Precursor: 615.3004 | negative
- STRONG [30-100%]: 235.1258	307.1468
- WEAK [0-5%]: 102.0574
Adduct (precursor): [2M-H]-
Neutral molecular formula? C16H21FN2O3
Assign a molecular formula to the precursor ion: C32H41F2N4O6-
Fragment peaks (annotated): 307.1468 C16H20FN2O3-
IHD? 7
Best-matching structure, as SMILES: CN(CCC(=O)O)C(=O)C1CCCN1Cc1ccc(F)cc1
Instrument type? Bruker timsTOF Pro 2
CE: stepped 20/40/60 eV
CCS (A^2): 244.8
